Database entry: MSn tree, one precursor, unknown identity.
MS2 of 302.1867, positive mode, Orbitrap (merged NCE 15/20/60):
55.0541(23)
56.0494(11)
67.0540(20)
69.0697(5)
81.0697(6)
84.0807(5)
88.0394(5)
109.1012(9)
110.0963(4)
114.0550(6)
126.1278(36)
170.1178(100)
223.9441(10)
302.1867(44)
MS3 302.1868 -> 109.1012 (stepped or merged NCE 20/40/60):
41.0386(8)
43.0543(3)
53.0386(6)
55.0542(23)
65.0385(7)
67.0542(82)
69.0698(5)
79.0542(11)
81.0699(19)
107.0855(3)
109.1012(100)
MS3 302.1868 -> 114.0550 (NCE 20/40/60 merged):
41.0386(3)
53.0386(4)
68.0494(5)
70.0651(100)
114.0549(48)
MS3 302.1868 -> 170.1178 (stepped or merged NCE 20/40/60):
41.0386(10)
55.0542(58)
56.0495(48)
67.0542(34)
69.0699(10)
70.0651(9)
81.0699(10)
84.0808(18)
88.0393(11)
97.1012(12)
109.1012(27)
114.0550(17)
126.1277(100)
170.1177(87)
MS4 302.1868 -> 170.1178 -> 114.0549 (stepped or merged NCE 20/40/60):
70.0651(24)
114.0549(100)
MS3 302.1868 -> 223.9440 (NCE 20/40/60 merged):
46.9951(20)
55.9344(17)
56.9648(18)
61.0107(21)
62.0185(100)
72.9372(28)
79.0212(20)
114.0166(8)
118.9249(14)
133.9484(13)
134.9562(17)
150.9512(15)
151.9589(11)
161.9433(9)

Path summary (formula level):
C17H24N3O2+ -(C9H11N3O2)-> C8H13+
1. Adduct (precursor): [M+H]+
2. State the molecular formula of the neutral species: C17H23N3O2
3. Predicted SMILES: CCC1(CO)CCN(c2nc(-c3ccc(C)cc3)no2)CC1
